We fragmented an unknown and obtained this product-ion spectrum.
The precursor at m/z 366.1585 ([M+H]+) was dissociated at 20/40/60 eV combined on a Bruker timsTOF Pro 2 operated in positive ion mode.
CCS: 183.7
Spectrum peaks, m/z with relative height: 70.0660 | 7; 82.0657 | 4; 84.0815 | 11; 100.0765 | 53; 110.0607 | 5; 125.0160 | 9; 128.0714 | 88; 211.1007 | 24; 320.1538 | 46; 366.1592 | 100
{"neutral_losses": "CH2O2 (formic acid (or H2O + CO)) to 320.1538", "formula": "C18H24ClN3O3", "smiles": "O=C(O)C1CCCN1CC(=O)N1CCN(Cc2cccc(Cl)c2)CC1"}
